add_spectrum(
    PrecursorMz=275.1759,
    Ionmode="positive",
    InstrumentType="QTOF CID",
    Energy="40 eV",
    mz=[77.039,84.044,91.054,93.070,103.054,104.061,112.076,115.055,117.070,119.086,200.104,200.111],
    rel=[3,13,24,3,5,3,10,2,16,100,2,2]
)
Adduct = [M+H]+
Formula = C16H22N2O2
Smiles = CCN1CC(C(=O)NCCc2cccc(C)c2)CC1=O
